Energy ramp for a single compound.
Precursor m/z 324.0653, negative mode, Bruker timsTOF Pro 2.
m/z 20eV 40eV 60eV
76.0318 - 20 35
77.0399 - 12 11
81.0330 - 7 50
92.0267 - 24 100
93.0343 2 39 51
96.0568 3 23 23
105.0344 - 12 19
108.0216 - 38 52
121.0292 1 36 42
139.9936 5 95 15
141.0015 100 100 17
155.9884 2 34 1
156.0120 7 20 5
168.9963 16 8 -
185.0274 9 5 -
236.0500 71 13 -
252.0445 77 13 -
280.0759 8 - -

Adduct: [M-H]-
Fragments: 252.0445 C10H10N3O3S-, 236.0500 C10H10N3O2S-, 168.9963 C7H5O3S-, 156.0120 C6H6NO2S-, 141.0015 C6H5O2S-, 139.9936 C4H2N3OS-, 121.0292 C7H5O2-, 105.0344 C7H5O-
Formula: C13H15N3O5S
Smiles: CCOc1ccc(S(=O)(=O)Nc2ccn(C)n2)cc1C(=O)O
